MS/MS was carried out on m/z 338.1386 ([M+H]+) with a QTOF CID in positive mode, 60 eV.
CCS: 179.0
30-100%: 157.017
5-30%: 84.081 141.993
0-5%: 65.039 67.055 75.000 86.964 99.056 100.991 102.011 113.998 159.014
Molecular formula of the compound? C15H20ClN5O2
Compound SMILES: CCc1n[nH]c(C(=O)NC2CCCC2Oc2cnn(C)c2)c1Cl
